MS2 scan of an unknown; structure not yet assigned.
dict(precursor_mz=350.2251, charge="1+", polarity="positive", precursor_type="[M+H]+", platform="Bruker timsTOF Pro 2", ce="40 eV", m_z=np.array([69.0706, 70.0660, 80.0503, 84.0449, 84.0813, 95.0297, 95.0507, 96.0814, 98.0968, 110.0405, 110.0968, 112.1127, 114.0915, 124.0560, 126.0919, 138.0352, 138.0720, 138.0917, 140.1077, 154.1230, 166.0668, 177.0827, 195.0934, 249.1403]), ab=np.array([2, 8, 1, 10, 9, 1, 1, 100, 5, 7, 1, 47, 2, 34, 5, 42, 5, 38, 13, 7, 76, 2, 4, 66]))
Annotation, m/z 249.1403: C14H18FN2O+
Any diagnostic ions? 84.0813 = tetrahydropyridinium (piperidine type)
What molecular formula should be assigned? C19H28FN3O2
DBE: 7
Identify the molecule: N-(3-fluorophenyl)-3-[4-(1,4-oxazepan-4-yl)piperidin-1-yl]propanamide
Compound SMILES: c1(NC(=O)CCN2CCC(N3CCCOCC3)CC2)cccc(F)c1
